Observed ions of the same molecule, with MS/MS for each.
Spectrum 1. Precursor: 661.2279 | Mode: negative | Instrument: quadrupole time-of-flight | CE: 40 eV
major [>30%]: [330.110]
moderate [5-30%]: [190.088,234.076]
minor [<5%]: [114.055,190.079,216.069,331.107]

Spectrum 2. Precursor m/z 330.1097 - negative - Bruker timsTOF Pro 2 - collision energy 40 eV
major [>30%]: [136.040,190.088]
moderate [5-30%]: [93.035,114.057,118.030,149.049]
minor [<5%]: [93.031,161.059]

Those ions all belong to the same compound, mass 331.1176 from 661.2279 as [2M-H]-; 331.1170 from 330.1097 as [M-H]-.
{"formula": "C16H17N3O5", "fragments": "from the [2M-H]- precursor, 330.110 C16H16N3O5-, 234.076 C12H12NO4-, 190.088 C11H12NO2-, 114.055 C5H8NO2-", "smiles": "Cc1nc(COc2ccccc2C(=O)N2CCC(C(=O)O)C2)no1"}
